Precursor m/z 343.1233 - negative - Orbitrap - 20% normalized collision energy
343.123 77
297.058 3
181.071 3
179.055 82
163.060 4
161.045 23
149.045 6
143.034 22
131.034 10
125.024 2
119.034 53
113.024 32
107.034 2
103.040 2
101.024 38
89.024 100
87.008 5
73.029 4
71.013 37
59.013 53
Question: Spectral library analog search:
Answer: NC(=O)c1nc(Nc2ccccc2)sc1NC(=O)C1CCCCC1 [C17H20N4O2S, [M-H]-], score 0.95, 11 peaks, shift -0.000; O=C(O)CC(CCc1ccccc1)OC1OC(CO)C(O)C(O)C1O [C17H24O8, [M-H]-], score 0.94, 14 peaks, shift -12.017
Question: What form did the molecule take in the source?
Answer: [M-H]-
Question: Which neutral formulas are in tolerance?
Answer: C9H22ClFN8OS (-1.2 ppm), C9H24N6O4S2 (+1.5 ppm), C12H24O11 (-3.7 ppm), C19H21ClN2O2 (+4.1 ppm), C18H21N2O3P (+4.6 ppm); 33 CHNOPSFCl formulas within 5 ppm
Question: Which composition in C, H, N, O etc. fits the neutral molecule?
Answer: C12H24O11
Question: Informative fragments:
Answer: 113.024 = hexuronic-acid or hexose ring fragment; 59.013 = acetate or sugar cross-ring ion
Question: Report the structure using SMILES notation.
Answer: OCC(O)C(O)C(OC1OC(CO)C(O)C(O)C1O)C(O)CO
Question: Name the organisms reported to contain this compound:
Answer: Helianthus annuus
